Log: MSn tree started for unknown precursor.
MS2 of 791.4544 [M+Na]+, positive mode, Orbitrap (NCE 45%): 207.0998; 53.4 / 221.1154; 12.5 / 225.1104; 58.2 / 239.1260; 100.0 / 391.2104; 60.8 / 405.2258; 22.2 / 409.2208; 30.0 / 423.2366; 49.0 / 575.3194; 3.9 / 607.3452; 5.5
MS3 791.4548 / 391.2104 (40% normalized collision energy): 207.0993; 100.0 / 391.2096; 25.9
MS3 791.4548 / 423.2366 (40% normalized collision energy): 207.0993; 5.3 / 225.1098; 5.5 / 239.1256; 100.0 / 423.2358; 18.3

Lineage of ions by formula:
C41H68NaO13+, minus C19H37NaO7 gives C22H31O6+
C41H68NaO13+, minus C18H33NaO6 gives C23H35O7+
- What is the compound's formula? C41H68O13
- Suggested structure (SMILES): CCC(O)CC1CCC(C(C)C(=O)OC(C)CC2CCC(C(C)C(=O)OC(C)CC3CCC(C(C)C(=O)OC(C)CC4CCC(C(C)C(=O)O)O4)O3)O2)O1
